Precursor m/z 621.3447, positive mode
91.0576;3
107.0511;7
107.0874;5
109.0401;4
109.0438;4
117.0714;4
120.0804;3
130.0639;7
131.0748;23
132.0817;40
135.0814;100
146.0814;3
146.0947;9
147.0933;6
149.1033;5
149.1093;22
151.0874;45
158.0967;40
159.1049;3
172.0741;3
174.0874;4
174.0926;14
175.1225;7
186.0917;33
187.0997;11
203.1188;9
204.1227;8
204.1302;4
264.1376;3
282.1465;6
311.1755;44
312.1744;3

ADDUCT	[2M+H]+
FORMULA	C19H22N2O2
FRAGMENTS	186.0917 C12H12NO+; 158.0967 C11H12N+; 135.0814 C9H11O+; 132.0817 C9H10N+; 131.0748 C9H9N+
SMILES	Cc1cccc(OC(C)C(=O)Nc2cccc3c2CCNC3)c1
INSTRUMENT	Bruker timsTOF Pro 2
COLLISION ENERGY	60 eV
CCS	263.4
